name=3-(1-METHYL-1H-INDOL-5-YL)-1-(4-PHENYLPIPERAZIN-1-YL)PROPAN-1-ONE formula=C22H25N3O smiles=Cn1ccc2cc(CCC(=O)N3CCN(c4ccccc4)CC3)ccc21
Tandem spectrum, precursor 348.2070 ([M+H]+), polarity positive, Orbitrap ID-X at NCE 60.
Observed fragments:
- Abundant, above 30% of base peak: 120.081 [C8H10N+], 144.081 [C10H10N+], 163.123 [C10H15N2+]
- Low abundance, below 5%: 118.065 [C8H8N+], 161.107 [C10H13N2+]
